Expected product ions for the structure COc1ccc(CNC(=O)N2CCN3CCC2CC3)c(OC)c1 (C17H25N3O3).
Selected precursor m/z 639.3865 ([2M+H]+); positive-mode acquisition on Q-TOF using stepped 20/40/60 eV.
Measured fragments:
(72.0812,4) = C4H10N+;(82.0652,2) = C5H8N+;(84.0812,4) = C5H10N+;(127.1234,16) = C7H15N2+;(151.0760,17) = C9H11O2+;(153.1026,4) = C8H13N2O+;(320.1973,100) = C17H26N3O3+
